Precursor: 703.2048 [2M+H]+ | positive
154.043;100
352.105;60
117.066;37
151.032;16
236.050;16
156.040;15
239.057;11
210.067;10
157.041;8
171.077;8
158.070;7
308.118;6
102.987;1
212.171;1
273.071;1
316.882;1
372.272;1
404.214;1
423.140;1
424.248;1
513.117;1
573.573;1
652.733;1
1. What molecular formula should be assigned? C16H18ClN3O4
2. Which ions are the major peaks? 210.067 C11H13ClNO+, 171.077 C7H11N2O3+, 154.043 C8H9ClN+, 151.032 C9H8Cl+, 117.066 C4H9N2O2+
3. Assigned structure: CN1C(=O)CC(C(=O)NCC2COC(=O)N2)C1c1cccc(Cl)c1
4. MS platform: Bruker timsTOF Pro 2
5. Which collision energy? 60 eV
6. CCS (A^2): 252.5
